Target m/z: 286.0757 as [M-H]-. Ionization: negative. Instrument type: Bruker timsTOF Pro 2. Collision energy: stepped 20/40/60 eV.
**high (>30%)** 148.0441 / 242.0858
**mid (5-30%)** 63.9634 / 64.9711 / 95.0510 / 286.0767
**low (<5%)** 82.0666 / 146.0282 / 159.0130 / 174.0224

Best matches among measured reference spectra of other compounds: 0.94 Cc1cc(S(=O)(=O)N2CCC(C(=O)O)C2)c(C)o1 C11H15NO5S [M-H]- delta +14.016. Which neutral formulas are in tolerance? C8H13F4N5S (+0.7 ppm), C12H17NO5S (+0.8 ppm), C13H13N5OS (-3.8 ppm), C8H11ClFN9 (+6.9 ppm), C8H19ClN3O4P (+9.8 ppm); 36 CHNOPSFCl formulas within 10 ppm. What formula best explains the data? C12H17NO5S. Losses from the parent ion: CO2 (carbon dioxide) to 242.0858. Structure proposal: Cc1cc(S(=O)(=O)N2CC(C)C(C(=O)O)C2)c(C)o1.
